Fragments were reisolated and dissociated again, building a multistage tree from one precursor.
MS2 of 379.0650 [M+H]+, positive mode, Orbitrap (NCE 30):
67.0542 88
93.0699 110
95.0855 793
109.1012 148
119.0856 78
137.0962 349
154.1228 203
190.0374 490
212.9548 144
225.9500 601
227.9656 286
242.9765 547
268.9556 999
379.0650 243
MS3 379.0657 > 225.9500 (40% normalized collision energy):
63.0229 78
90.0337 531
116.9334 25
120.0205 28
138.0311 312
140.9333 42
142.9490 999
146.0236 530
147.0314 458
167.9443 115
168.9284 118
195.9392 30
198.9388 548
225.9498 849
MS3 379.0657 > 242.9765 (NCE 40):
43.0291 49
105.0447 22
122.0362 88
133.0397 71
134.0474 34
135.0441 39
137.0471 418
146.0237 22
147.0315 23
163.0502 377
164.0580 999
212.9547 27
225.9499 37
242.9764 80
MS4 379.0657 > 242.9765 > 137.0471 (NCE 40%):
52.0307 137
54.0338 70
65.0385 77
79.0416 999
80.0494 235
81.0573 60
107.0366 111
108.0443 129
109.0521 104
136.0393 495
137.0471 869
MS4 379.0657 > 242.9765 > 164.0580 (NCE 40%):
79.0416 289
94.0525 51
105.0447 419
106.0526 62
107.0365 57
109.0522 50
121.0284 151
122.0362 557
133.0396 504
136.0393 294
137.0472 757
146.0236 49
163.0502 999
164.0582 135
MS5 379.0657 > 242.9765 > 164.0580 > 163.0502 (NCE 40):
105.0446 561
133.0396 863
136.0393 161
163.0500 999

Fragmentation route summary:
C17H20BrN2O3+ -(C9H15NO)-> C8H5BrNO2+
C17H20BrN2O3+ -(C9H12O)-> C8H8BrN2O2+ -(Br)-> C8H8N2O2+ -(H)-> C8H7N2O2+
1. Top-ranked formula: C17H19BrN2O3
2. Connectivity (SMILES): CC12CCCCC1C2C(=O)NN=Cc1cc2c(cc1Br)OCO2
